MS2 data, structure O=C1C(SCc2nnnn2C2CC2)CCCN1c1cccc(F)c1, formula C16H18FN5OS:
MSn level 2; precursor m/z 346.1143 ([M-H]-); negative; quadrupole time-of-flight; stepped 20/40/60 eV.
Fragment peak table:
| m/z | rel. int. | ion |
|---|---|---|
| 346.1145 | 100 | C16H17FN5OS- |
| 223.0471 | 18 |  |
| 222.0396 | 100 | C11H9FNOS- |
| 123.0672 | 3 | C5H7N4- |
| 113.0181 | 14 |  |
| 110.0423 | 2 | C6H5FN- |
| 98.9919 | 9 | C4H3OS- |
| 86.9897 | 4 | C3H3OS- |
